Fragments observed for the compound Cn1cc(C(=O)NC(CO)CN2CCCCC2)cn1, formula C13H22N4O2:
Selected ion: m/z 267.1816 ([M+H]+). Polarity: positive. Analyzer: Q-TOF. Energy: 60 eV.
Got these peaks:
mz <- c(109.041, 108.057, 82.029, 98.098, 81.045)
intensity <- c(100, 17, 5, 4, 2)
